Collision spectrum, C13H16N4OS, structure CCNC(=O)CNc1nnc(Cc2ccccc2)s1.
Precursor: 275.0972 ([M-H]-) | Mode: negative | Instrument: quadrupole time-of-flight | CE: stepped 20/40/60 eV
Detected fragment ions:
**high [> 30 %]** 126.0668; 241.1085; 275.0981 [C13H15N4OS-]
**mid [5–30 %]** 98.0360; 116.0511; 158.0394 [C5H8N3OS-]
CCS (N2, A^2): 180.6
